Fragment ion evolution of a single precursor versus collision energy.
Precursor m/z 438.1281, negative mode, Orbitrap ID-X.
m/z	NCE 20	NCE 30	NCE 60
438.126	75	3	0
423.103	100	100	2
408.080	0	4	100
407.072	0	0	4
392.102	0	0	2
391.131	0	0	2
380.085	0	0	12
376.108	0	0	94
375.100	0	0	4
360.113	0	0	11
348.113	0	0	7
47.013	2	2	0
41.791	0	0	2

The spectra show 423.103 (C25H17N3O2S-) as the strongest signal at low energy, with 408.080 (C24H14N3O2S-) taking its place at high energy.
Anyone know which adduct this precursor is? [M-H]-
Assign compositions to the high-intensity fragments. 423.103 C25H17N3O2S-, 408.080 C24H14N3O2S-, 380.085 C23H14N3OS-, 360.113 C24H14N3O-
Chemical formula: C26H21N3O2S
Compound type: Imidazoles
Tentative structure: COc1ccc2cc(-c3nc(-c4ccc([S+](C)[O-])cc4)[nH]c3-c3ccncc3)ccc2c1
